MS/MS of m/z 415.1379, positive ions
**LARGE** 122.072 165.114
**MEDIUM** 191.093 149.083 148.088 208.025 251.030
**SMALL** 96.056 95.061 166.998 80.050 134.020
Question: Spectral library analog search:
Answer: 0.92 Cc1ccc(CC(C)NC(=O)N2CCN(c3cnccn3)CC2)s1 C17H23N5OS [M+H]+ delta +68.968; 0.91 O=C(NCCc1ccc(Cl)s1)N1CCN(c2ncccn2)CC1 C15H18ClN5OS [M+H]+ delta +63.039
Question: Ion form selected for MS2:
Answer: [M+H]+
Question: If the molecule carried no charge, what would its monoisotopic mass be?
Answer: 414.1297
Question: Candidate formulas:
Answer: C19H14N10O2 (+1.2 ppm), C19H22N6OS2 (+2.3 ppm), C18H30Cl2FO3P (+3.0 ppm), C19H25F2N2O2PS (-8.7 ppm); 201 CHNOPSFCl formulas within 10 ppm
Question: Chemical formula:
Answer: C19H22N6OS2
Question: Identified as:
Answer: N-{2-[5-(2-methyl-1,3-thiazol-4-yl)thiophen-2-yl]ethyl}-4-(pyrimidin-2-yl)piperazine-1-carboxamide
Question: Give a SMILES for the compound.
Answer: Cc1nc(-c2ccc(CCNC(=O)N3CCN(c4ncccn4)CC3)s2)cs1
Question: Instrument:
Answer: Bruker timsTOF Pro 2
Question: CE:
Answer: 40 eV
Question: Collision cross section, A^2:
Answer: 185.5
